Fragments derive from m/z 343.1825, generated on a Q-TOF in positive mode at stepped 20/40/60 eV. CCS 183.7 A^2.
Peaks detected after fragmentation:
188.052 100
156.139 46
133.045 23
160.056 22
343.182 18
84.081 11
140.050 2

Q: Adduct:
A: [M+H]+
Q: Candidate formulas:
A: C17H24F2N2O3 (-0.8 ppm), C12H25ClF2N6O (+1.7 ppm), C20H23FN2O2 (+2.5 ppm), C10H24F2N8OS (-2.8 ppm), C17H24F6 (-8.8 ppm); 45 CHNOPSFCl formulas within 10 ppm
Q: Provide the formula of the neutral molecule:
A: C20H23FN2O2
Q: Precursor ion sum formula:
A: C20H24FN2O2+
Q: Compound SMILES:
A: O=C(c1c[nH]cc1-c1ccc(F)cc1)N1CCC(OC2CCC2)CC1
